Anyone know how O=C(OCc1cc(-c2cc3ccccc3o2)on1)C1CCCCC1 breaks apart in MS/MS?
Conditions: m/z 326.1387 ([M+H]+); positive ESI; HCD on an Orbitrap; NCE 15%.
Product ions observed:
[55.0539,31] C4H7+, [83.0851,1000] C6H11+, [111.0800,373] C7H11O+, [216.0655,622] C12H10NO3+
